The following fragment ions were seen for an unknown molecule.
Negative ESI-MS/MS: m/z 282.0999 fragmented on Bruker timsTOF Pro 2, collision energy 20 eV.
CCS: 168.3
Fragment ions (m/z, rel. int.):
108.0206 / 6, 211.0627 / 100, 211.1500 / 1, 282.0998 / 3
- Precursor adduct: [M-H]-
- Molecular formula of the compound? C14H13N5O2
- Please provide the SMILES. c1(NC(=O)c2ccc(C#N)cc2)ccn(CCC(N)=O)n1
